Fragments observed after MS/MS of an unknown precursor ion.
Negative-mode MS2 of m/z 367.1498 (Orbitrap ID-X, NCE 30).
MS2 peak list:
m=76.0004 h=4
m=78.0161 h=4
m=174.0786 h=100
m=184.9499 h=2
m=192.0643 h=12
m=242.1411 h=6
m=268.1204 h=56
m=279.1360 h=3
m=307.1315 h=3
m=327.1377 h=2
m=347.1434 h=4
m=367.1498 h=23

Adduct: [M-H]-
Formula: C16H19F3N6O
Smiles: Cn1nccc1-c1ccc(N2CCC(C(=O)NCC(F)(F)F)CC2)nn1
